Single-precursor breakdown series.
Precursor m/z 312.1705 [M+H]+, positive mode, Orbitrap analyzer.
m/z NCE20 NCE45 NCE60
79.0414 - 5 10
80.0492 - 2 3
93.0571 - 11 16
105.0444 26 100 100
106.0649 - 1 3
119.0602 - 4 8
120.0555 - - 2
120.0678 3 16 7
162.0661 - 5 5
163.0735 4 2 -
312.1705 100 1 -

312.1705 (C18H22N3O2+) is most intense at low collision energy but is overtaken by 105.0444 (C6H5N2+) at high collision energy.
Q: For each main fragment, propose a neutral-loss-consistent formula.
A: 105.0444 C6H5N2+; 79.0414 C5H5N+
Q: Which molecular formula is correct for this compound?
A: C18H21N3O2
Q: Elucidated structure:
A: CC(C)(C)c1ccccc1OCC(=O)NN=Cc1ccncc1
